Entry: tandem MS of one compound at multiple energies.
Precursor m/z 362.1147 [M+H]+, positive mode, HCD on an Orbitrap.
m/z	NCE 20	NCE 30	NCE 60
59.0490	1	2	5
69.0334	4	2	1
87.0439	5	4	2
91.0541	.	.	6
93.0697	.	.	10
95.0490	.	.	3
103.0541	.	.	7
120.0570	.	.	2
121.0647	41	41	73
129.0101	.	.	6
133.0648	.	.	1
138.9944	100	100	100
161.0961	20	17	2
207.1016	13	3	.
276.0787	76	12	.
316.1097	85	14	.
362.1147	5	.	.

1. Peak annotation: 316.1097 C18H19ClNO2+, 276.0787 C15H15ClNO2+, 207.1016 C12H15O3+, 161.0961 C11H13O+, 138.9944 C7H4ClO+, 121.0647 C8H9O+, 93.0697 C7H9+
2. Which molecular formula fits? C19H20ClNO4
3. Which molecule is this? bezafibrate
4. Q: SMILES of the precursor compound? O=C(O)C(C)(C)Oc1ccc(CCNC(=O)c2ccc(Cl)cc2)cc1
